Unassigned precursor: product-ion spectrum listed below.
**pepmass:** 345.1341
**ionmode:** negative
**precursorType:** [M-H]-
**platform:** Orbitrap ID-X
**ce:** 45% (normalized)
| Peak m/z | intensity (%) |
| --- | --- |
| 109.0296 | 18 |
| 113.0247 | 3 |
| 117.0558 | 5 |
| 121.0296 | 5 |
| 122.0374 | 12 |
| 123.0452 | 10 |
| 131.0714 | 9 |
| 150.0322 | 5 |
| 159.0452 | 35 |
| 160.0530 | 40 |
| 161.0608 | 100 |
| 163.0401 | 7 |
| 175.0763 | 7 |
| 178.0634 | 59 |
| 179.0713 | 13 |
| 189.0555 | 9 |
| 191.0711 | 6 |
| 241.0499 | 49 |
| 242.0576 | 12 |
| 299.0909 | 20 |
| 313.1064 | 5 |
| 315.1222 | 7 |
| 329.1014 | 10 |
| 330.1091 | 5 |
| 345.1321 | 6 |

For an [M-H]- ion, the uncharged species has mass 345.1341 + 1.0073 = 346.1414 Da.
My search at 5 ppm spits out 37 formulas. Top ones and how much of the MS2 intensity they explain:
C17H24F2O3S -0.1 ppm, 100%
C19H22O6 -0.8 ppm, 100%
C12H19FN6O5 +3.7 ppm, 100%
Fragment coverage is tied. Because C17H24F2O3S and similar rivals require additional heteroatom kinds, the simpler C19H22O6 is chosen (-0.8 ppm; RDBE 9).
With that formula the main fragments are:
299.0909 C17H15O5-, loss of C2H6O
179.0713 C10H11O3-, loss of C9H10O3
178.0634 C10H10O3-, loss of C9H11O3
161.0608 C10H9O2-, loss of C9H12O4
160.0530 C10H8O2-, loss of C9H13O4
159.0452 C10H7O2-, loss of C9H14O4
123.0452 C7H7O2-, loss of C12H14O4
122.0374 C7H6O2-, loss of C12H15O4
109.0296 C6H5O2-, loss of C13H16O4
Putative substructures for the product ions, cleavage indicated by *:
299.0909 *Oc1cc(CC2COC(c3ccc(O)c(O)c3)C2*)ccc1O
178.0634 *C1COC(c2ccc(O)c(O)c2)C1*
161.0608 *CC(*)Cc1ccc(O)c(OC)c1
123.0452 *c1ccc(O)c(OC)c1
Natural-product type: Shikimates and Phenylpropanoids > Lignans
The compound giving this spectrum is Taxiresinol, C19H22O6, SMILES COc1cc(CC2COC(c3ccc(O)c(O)c3)C2CO)ccc1O.
